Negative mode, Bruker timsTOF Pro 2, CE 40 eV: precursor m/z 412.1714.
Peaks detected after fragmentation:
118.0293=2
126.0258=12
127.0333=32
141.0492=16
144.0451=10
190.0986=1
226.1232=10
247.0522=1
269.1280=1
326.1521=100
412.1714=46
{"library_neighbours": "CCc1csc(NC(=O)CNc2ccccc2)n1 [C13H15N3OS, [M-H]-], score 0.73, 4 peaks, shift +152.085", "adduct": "[M-H]-", "formula": "C22H27N3O3S", "fragments": "141.0492 C6H9N2S-, 127.0333 C5H7N2S-, 126.0258 C5H6N2S-", "name": "N-(4,5-dimethyl-1,3-thiazol-2-yl)-1-(2-methoxybenzoyl)-octahydro-1H-indole-2-carboxamide", "smiles": "COc1ccccc1C(=O)N1C(C(=O)Nc2nc(C)c(C)s2)CC2CCCCC21"}
